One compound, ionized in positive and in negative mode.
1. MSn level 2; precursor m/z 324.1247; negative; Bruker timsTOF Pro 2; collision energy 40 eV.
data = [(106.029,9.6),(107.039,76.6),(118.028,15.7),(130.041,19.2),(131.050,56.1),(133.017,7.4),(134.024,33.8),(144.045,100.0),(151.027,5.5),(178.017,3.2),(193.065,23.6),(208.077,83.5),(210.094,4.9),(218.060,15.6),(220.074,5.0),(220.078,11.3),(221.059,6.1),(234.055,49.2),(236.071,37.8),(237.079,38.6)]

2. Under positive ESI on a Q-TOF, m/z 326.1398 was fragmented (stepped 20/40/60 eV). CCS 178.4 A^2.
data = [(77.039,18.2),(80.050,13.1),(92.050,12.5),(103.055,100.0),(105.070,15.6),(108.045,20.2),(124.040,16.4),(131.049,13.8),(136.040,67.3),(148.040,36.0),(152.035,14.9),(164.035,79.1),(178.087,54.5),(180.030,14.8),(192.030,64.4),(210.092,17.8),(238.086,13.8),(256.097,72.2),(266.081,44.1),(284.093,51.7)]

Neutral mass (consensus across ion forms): 325.1320 from 324.1247 as [M-H]-, 325.1325 from 326.1398 as [M+H]+
1. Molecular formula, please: C19H19NO4
2. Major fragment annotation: from the [M-H]- precursor, 234.055 C15H8NO2-, 208.077 C14H10NO-, 144.045 C9H6NO-, 131.050 C9H7O-, 107.039 C6H5NO-
3. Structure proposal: CC(C)Oc1ccc(C(=O)O)cc1NC(=O)C1Cc2ccccc21
